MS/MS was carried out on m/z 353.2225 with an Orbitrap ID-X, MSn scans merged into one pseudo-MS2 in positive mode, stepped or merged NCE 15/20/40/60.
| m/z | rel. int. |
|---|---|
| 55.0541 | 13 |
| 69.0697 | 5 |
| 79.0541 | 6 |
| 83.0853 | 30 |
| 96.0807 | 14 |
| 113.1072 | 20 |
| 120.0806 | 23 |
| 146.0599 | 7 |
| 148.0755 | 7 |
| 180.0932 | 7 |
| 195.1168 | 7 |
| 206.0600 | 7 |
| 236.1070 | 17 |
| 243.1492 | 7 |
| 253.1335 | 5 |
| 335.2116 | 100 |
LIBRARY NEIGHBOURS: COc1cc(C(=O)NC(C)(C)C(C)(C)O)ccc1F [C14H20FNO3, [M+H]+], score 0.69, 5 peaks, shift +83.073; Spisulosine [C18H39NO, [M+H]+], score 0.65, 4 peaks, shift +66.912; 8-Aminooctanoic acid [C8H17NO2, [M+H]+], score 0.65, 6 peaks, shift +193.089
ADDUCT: [M+H]+
CANDIDATE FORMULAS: C22H28N2O2 (+0.4 ppm), C17H29ClN6 (+2.8 ppm), C15H25FN8O (+4.8 ppm); 16 CHNOPSFCl formulas within 5 ppm
FORMULA: C22H28N2O2
NEUTRAL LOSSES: H2O (water) to 335.2116
SMILES: Cc1ccc(C(O)(C(=O)NNC2CCCCC2)c2ccc(C)cc2)cc1
